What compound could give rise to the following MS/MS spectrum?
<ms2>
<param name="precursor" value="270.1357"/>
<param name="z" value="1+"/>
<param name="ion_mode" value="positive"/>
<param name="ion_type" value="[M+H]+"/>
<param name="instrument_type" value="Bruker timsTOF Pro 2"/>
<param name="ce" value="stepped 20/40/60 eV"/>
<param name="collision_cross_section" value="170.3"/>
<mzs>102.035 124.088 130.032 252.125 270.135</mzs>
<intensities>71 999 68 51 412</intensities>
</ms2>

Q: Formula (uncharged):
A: C14H15N5O
Q: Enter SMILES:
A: c1(C#N)cccc(C(=O)NCCc2nnc(C)n2C)c1
